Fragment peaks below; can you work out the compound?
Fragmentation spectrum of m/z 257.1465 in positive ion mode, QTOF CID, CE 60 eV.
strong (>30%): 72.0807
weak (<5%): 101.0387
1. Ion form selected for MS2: [M+H]+
2. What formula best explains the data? C13H18F2N2O
3. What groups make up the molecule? amide; tertiary amine; benzene ring; aryl fluoride
4. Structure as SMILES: CCN(C)CC(=O)NCCc1c(F)cccc1F
5. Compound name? N-[2-(2,6-difluorophenyl)ethyl]-2-[ethyl(methyl)amino]acetamide
